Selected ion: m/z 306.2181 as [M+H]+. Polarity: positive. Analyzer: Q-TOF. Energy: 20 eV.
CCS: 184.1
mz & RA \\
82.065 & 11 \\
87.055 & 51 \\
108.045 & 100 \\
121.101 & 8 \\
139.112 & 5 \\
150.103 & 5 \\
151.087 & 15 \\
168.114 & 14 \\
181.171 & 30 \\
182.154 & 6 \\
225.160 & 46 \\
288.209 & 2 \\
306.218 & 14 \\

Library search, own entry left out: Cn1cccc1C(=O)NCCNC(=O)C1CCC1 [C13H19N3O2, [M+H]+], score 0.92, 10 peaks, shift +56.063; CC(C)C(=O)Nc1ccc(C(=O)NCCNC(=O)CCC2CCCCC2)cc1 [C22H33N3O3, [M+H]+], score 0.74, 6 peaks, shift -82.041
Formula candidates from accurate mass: C17H27N3O2 (+1.6 ppm), C15H32NO3P (-3.8 ppm), C16H32ClNO2 (-4.4 ppm), C12H28ClN7 (+4.4 ppm); 9 CHNOPSFCl formulas within 10 ppm
Molecular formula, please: C17H27N3O2
Assigned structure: Cn1cccc1C(=O)NCCNC(=O)CCC1CCCCC1
